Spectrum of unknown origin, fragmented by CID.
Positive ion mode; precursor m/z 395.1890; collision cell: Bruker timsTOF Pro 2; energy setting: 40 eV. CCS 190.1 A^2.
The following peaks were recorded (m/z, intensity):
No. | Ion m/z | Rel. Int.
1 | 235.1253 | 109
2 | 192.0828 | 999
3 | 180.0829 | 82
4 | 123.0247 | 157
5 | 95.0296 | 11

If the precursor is [M+H]+, then M = 395.1890 - 1.0073 = 394.1817 Da.
Candidates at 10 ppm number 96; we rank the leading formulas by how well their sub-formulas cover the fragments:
C19H24F2N4O3 +0.2 ppm, 100%
C17H26F4N4S +0.7 ppm, 100%
C15H23FN10S +1.4 ppm, 100%
C22H23FN4O2 +3.1 ppm, 100%
Although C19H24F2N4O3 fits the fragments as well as C22H23FN4O2 does, the formula is C22H23FN4O2 (+3.1 ppm, RDBE 13).
Explaining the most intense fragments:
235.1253 C13H16FN2O+, loss of C9H8N2O
192.0828 C11H11FNO+, loss of C11H13N3O
180.0829 C10H11FNO+, loss of C12H13N3O
123.0247 C7H4FO+, loss of C15H20N4O
Annotation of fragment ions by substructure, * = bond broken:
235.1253 *CN1CCCN(C(=O)c2ccc(F)cc2)CC1
123.0247 *C(=O)c1ccc(F)cc1
Everything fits O=C(c1ccc(F)cc1)N1CCCN(CCc2nc3ccccc3c(=O)[nH]2)CC1, a C22H23FN4O2 molecule.
Exact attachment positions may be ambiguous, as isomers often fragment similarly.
